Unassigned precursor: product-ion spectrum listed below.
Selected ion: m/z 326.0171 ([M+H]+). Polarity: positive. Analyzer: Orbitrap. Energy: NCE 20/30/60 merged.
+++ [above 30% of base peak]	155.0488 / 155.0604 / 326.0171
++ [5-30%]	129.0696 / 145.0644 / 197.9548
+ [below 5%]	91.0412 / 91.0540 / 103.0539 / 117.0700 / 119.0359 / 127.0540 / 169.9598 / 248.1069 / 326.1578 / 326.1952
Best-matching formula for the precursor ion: C17H13BrNO+. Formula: C17H12BrNO. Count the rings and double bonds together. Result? 12. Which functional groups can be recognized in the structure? amide; benzene ring; aryl bromide. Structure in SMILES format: O=C(Nc1ccccc1Br)c1cccc2ccccc12.
